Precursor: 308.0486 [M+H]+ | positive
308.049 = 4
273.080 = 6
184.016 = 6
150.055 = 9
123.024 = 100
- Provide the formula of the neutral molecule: C15H11ClFNO3
- Identify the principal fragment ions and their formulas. 273.080 C15H12FNO3+; 184.016 C8H7ClNO2+; 150.055 C8H8NO2+; 123.024 C7H4FO+
- Report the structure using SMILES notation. O=C(Nc1cc2c(cc1Cl)OCCO2)c1ccccc1F
- MS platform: Orbitrap ID-X
- Collision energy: NCE 45
